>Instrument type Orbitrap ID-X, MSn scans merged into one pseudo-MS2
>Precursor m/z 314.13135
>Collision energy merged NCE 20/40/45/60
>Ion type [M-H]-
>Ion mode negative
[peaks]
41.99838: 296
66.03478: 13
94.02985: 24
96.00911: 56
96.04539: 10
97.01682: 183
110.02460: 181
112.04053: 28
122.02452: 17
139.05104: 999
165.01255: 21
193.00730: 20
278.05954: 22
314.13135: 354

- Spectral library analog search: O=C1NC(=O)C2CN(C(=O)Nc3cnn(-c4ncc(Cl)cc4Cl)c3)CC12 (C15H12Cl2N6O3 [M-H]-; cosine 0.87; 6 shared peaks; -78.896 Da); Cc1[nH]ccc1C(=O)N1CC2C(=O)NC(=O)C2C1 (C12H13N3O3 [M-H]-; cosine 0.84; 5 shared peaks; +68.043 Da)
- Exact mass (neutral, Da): 315.1394
- Formulas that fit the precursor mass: C12H21F4N3S (-1.9 ppm), C14H19F2N3O3 (-2.6 ppm), C14H22ClF4N (+3.0 ppm), C20H17N3O (+4.6 ppm); 18 CHNOPSFCl formulas within 5 ppm
- Predicted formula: C14H19F2N3O3
- Predicted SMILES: O=C1NC(=O)C2CN(C(=O)NCC3CCCCC3(F)F)CC12
